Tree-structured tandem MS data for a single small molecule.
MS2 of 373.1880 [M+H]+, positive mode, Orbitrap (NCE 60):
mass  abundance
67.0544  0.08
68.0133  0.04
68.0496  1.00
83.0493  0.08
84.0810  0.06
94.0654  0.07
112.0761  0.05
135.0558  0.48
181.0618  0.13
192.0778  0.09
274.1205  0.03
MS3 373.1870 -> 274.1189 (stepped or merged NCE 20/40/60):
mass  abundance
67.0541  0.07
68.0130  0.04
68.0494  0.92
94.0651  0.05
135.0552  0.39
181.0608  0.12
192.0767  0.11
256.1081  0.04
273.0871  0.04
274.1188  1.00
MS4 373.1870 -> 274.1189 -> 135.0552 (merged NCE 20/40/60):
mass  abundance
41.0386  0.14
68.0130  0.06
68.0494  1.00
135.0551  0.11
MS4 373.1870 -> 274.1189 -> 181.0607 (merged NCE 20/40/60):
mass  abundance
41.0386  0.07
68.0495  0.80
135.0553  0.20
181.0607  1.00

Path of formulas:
C19H25N4O4+ -(C5H9NO)-> C14H16N3O3+ -(C7H9NO2)-> C7H7N2O+
C19H25N4O4+ -(C5H9NO)-> C14H16N3O3+ -(C6H7N)-> C8H9N2O3+
What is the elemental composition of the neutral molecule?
C19H24N4O4
2D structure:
C1C2COCC2(C(=O)N2CCCC2)CN1C(=O)c1cc(=O)[nH]c(C2CC2)n1
